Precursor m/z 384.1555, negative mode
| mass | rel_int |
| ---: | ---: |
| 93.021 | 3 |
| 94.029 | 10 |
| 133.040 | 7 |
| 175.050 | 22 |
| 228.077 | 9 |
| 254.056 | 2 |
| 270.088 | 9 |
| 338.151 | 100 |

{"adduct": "[M+HCOO]-", "candidate_formulas": "C13H22N7O2P (+0.1 ppm), C19H21N3O3 (-2.9 ppm), C15H17N9O (+5.0 ppm); 23 CHNOPSFCl formulas within 5 ppm", "formula": "C19H21N3O3", "fragments": "338.151 C19H20N3O3-, 270.088 C14H12N3O3-, 228.077 C12H10N3O2-, 175.050 C9H7N2O2-, 133.040 C7H5N2O-, 94.029 C5H4NO-", "groups": "amide; benzene ring; pyridine", "smiles": "CC(=O)Nc1cccc(NC(=O)c2ccnc(OC3CCCC3)c2)c1", "instrument": "Orbitrap ID-X, MSn scans merged into one pseudo-MS2", "collision_energy": "NCE 15/20/40/60 merged"}
